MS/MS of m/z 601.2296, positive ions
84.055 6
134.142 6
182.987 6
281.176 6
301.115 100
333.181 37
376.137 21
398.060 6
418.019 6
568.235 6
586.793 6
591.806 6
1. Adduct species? [2M+H]+
2. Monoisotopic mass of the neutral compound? 300.1110
3. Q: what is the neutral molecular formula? C16H16N2O4
4. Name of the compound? 2-methyl-2-[4-(2-oxo-1,2-dihydropyridine-4-amido)phenyl]propanoic acid
5. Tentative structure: c1c(C(=O)Nc2ccc(C(C)(C)C(=O)O)cc2)cc[nH]c1=O
6. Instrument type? Bruker timsTOF Pro 2
7. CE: 20 eV
8. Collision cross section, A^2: 289.0
